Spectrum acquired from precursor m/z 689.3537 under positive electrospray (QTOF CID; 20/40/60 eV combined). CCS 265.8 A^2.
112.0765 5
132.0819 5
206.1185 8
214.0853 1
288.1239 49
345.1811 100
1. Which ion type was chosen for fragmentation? [2M+H]+
2. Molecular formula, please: C19H24N2O4
3. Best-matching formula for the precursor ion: C38H49N4O8+
4. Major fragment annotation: 345.1811 C19H25N2O4+; 288.1239 C16H18NO4+; 206.1185 C12H16NO2+
5. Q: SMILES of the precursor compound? CCOC(=O)C1CCN(C(=O)C2CC(=O)N(CC)C2)c2ccccc21
6. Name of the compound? ethyl 1-(1-ethyl-5-oxopyrrolidine-3-carbonyl)-1,2,3,4-tetrahydroquinoline-4-carboxylate
